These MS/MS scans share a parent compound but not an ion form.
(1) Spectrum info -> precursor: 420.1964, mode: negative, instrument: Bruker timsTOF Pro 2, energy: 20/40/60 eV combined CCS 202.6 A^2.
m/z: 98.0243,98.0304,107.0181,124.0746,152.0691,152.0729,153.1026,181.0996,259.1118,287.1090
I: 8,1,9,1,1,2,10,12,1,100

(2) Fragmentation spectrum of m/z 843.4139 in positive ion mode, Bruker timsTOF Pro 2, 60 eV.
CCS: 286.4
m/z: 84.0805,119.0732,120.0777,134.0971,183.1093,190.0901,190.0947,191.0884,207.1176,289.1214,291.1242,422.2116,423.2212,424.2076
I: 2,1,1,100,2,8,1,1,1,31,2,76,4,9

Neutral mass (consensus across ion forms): 421.2037 from 420.1964 as [M-H]-, 421.2033 from 843.4139 as [2M+H]+
1. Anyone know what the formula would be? C21H31N3O4S
2. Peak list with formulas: from the [M-H]- precursor, 181.0996 C9H13N2O2-; 153.1026 C8H13N2O-; 107.0181 C3H7O2S-; 98.0243 C4H4NO2-
3. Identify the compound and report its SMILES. CCCS(=O)(=O)N1CCC(NC(=O)C2CC(=O)N(c3ccccc3CC)C2)CC1
